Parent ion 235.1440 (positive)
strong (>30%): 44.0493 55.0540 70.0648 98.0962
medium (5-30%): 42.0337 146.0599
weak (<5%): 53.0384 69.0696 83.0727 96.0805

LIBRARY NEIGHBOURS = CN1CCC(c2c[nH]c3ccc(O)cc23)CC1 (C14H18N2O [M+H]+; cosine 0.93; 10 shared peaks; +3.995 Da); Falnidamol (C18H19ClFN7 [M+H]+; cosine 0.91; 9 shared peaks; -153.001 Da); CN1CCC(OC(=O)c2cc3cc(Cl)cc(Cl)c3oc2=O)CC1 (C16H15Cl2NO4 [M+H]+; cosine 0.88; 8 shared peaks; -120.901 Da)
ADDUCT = [M+H]+
FORMULA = C13H18N2O2
PRECURSOR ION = C13H19N2O2+
FRAGMENTS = 146.0599 C9H8NO+, 98.0962 C6H12N+, 70.0648 C4H8N+, 55.0540 C4H7+, 44.0493 C2H6N+
SMILES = CN1CCC(Nc2ccccc2C(=O)O)CC1
INSTRUMENT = Orbitrap ID-X
COLLISION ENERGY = 60% (normalized)
